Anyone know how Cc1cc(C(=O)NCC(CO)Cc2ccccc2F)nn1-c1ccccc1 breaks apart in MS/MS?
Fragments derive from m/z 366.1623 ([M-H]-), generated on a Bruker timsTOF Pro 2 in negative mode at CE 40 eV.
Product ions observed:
above 30% of base peak:
116.0509
5-30%:
81.0453 95.0297 103.0553 125.0354 131.0506 151.0558
